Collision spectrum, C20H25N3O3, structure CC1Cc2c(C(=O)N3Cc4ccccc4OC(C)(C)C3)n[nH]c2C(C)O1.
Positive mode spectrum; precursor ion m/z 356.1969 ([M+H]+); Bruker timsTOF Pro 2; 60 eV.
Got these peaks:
strong (>30%): 135.0554 [C7H7N2O+] 179.0818 [C9H11N2O2+]
medium (5-30%): 67.0179 [C4H3O+] 77.0387 [C6H5+] 107.0490 [C7H7O+]
weak (<5%): 79.0543 [C6H7+] 80.0498 [C5H6N+]
CCS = 185.2
